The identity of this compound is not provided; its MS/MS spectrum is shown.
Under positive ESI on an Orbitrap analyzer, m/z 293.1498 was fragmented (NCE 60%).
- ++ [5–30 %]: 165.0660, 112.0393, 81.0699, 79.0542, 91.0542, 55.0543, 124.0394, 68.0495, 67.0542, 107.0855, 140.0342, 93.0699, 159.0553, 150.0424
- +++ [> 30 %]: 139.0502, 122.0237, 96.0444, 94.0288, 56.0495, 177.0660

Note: [M+H]+ assumed; M = 293.1498 - 1.0073 = 292.1425 Da.
Filtering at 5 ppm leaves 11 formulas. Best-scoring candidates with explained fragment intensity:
C15H20N2O4 +0.7 ppm, 100%
C13H22F2N2OS +1.5 ppm, 48%
C8H20N8O2S -1.6 ppm, 71%
C9H21N6O3P +4.3 ppm, 72%
Of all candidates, C15H20N2O4 explains the product ions best (+0.7 ppm, RDBE 7).
How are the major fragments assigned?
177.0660 C9H9N2O2+, loss of C6H12O2
165.0660 C8H9N2O2+, loss of C7H12O2
139.0502 C6H7N2O2+, loss of C9H14O2
122.0237 C6H4NO2+, loss of C9H17NO2
112.0393 C5H6NO2+, loss of C10H15NO2
96.0444 C5H6NO+, loss of C10H15NO3
94.0288 C5H4NO+, loss of C10H17NO3
81.0699 C6H9+, loss of C9H12N2O4
56.0495 C3H6N+, loss of C12H15NO4
Give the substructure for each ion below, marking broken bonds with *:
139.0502 *NC(=O)c1cncc(O)c1
122.0237 *C(=O)c1cncc(O)c1
96.0444 *c1cncc(O)c1
94.0288 *c1cncc(O)c1
Formula C15H20N2O4 - structure O=C(NC1CCOC2(CCOCC2)C1)c1cncc(O)c1.
